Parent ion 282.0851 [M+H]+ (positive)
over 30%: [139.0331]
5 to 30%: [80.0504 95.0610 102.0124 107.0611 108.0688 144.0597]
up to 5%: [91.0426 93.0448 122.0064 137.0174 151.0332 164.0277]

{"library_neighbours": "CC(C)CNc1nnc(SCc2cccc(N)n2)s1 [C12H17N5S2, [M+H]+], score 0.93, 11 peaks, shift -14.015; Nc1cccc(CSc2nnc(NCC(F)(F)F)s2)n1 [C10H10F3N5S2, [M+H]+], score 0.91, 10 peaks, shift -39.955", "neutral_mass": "281.0769", "candidate_formulas": "C11H15N5S2 (+3.3 ppm), C10H12ClN7O (-4.8 ppm), C11H15F3NO2P (-5.1 ppm), C6H7F4N9 (+6.3 ppm), C8H13F2N5O2S (+7.2 ppm); 31 CHNOPSFCl formulas within 10 ppm", "formula": "C11H15N5S2", "fragments": "144.0597 C5H10N3S+; 139.0331 C6H7N2S+; 122.0064 C6H4NS+; 108.0688 C6H8N2+; 107.0611 C6H7N2+; 102.0124 C2H4N3S+; 95.0610 C5H7N2+; 80.0504 C5H6N+", "rdbe": "7", "groups": "thioether, pyridine", "name": "6-({[5-(propylamino)-1,3,4-thiadiazol-2-yl]sulfanyl}methyl)pyridin-2-amine", "smiles": "CCCNc1nnc(SCc2cccc(N)n2)s1", "instrument": "Bruker timsTOF Pro 2", "collision_energy": "40 eV", "ccs": "163.9"}
